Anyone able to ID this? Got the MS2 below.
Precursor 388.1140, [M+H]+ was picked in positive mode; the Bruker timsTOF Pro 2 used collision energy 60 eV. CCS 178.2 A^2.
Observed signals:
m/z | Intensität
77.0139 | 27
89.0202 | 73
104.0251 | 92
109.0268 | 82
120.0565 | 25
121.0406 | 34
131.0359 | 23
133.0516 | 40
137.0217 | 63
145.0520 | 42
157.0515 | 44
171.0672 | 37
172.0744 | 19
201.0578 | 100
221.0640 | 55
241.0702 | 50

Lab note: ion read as [M+H]+, so M = 388.1140 - 1.0073 = 387.1067 Da.
Mass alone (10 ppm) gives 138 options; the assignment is C17H12F3N7O, error +3.1 ppm, RDBE 14.
My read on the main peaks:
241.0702 C10H8F3N4+, loss of C7H5N3O
109.0268 C4H4F3+, loss of C13H9N7O
89.0202 C4H3F2+, loss of C13H10FN7O
77.0139 C4HN2+, loss of C13H12F3N5O
Explained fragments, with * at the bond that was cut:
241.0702 *C1(C(F)(F)F)CCN(c2ccnc(C#N)n2)C1
77.0139 *c1ccnc(*)n1
These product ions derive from N#Cc1nccc(N2CCC(c3nc(-c4cccnc4)no3)(C(F)(F)F)C2)n1, molecular formula C17H12F3N7O.
Stereochemistry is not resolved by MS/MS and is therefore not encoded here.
